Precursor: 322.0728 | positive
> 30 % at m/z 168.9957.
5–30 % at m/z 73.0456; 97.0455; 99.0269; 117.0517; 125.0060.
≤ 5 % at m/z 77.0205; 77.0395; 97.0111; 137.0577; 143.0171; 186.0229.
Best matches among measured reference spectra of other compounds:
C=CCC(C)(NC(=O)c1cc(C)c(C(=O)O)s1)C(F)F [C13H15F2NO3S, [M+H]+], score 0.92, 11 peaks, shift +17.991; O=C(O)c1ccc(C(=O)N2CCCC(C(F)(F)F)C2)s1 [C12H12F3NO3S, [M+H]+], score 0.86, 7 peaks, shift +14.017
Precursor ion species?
[M+H]+
Exact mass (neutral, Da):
321.0646
Which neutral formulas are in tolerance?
C13H14F3NO3S (+2.7 ppm), C18H12ClN3O (-4.3 ppm), C16H11N5OS (-9.1 ppm); 72 CHNOPSFCl formulas within 10 ppm
Top-ranked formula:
C13H14F3NO3S
MS2 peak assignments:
186.0229 C7H8NO3S+, 168.9957 C7H5O3S+, 125.0060 C6H5OS+, 117.0517 C6H7F2+, 97.0111 C5H5S+
What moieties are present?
carboxylic acid, amide, thiophene, trifluoromethyl
Enter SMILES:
Cc1cc(C(=O)NC(CC(F)(F)F)C2CC2)sc1C(=O)O
Instrument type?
Bruker timsTOF Pro 2
Which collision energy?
40 eV
CCS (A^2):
170.7
